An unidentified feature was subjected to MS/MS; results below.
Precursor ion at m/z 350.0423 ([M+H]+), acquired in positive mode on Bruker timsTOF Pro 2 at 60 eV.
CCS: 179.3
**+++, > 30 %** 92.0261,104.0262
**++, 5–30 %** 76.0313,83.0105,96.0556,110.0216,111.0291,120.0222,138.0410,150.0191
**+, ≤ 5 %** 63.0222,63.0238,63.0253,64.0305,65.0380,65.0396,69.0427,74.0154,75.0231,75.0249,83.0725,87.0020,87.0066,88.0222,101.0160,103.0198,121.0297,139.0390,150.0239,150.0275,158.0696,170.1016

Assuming [M+H]+, what neutral mass results? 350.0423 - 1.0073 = 349.0350 Da.
Elemental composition C12H10F3N3O4S (+1.8 ppm, RDBE 8), picked from 121 formulas within 10 ppm.
Subformula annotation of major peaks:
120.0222 C2H6N3OS+, loss of C10H5F3O3
96.0556 C4H6N3+, loss of C8H5F3O4S
83.0105 C2H2F3+, loss of C10H9N3O4S
Interpreted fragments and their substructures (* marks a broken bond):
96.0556 *Cn1cc(N*)cn1
83.0105 *CC(F)(F)F
The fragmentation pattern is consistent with O=C(O)c1ccc(S(=O)(=O)Nc2cnn(CC(F)(F)F)c2)cc1, formula C12H10F3N3O4S.
